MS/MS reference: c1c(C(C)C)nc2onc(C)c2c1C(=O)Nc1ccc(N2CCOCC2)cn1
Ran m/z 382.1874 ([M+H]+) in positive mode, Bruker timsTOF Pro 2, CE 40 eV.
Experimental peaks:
# mass/charge, abundance
163.087, 100
179.106, 19
364.177, 19
203.082, 15
382.187, 14
175.087, 9
135.092, 8
106.029, 8
119.061, 7
92.050, 7
133.077, 4
136.077, 4
121.064, 4
181.098, 3
135.057, 3
107.060, 3
CCS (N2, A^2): 206.0
